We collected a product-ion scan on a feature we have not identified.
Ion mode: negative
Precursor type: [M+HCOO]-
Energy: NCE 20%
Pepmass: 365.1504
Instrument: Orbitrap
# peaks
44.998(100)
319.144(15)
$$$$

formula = C20H20N2O2
smiles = c1onc(-c2ccccc2)c1CCC(=O)NCc1ccccc1C
name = N-[(2-METHYLPHENYL)METHYL]-3-(3-PHENYL-1,2-OXAZOL-4-YL)PROPANAMIDE
